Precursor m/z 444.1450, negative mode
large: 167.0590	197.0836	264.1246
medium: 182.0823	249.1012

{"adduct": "[M-H]-", "formula": "C21H24ClN5O4", "precursor_ion": "C21H23ClN5O4-", "fragments": "264.1246 C14H18NO4-; 197.0836 C11H9N4-; 182.0823 C9H12NO3-", "name": "1-{6-CHLORO-[1,2,4]TRIAZOLO[4,3-A]PYRIDIN-3-YL}-N-(3,4,5-TRIMETHOXYPHENYL)PIPERIDINE-3-CARBOXAMIDE", "smiles": "COc1cc(NC(=O)C2CCCN(c3nnc4ccc(Cl)cn34)C2)cc(OC)c1OC", "instrument": "Orbitrap ID-X", "collision_energy": "NCE 30"}
